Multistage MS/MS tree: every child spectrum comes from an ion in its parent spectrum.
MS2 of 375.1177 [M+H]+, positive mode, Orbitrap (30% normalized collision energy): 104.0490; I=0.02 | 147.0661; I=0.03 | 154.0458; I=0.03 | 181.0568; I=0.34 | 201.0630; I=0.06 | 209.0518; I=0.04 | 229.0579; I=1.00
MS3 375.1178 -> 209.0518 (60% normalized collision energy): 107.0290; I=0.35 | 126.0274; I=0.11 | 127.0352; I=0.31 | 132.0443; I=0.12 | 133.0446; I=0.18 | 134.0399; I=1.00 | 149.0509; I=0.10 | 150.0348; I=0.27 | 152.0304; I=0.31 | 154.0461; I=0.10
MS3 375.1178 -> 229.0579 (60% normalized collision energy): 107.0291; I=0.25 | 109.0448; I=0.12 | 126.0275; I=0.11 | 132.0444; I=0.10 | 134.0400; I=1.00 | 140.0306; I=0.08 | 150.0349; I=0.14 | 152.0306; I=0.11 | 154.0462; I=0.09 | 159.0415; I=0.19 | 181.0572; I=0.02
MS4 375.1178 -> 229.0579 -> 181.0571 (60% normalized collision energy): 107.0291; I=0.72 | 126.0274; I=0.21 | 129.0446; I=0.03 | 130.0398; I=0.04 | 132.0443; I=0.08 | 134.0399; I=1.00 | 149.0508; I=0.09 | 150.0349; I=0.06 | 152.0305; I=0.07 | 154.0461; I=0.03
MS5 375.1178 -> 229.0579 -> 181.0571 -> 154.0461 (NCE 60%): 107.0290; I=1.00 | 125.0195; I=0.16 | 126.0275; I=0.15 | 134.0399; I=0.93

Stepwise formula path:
C17H14F3N6O+ -(C7H7FN4)-> C10H7F2N2O+
C17H14F3N6O+ -(C7H6N4)-> C10H8F3N2O+ -(CHFO)-> C9H7F2N2+ -(CHN)-> C8H6F2N+
FORMULA: C17H13F3N6O
SMILES: O=C(Cn1nnc(-c2ccccc2)n1)NN=Cc1ccccc1C(F)(F)F
